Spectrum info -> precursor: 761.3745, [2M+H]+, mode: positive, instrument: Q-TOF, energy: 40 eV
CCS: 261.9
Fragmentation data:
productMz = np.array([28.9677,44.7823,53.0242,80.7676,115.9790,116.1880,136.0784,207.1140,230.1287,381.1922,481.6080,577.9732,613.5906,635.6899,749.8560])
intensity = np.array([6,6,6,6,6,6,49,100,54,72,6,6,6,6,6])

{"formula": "C21H24N4O3", "fragments": "381.1922 C21H25N4O3+, 230.1287 C13H16N3O+, 207.1140 C11H15N2O2+, 53.0242 C3H3N+", "smiles": "CCc1ccc(-c2noc(CN(C)CC(=O)Nc3cccc(OC)c3)n2)cc1", "name": "2-({[3-(4-ethylphenyl)-1,2,4-oxadiazol-5-yl]methyl}(methyl)amino)-N-(3-methoxyphenyl)acetamide"}
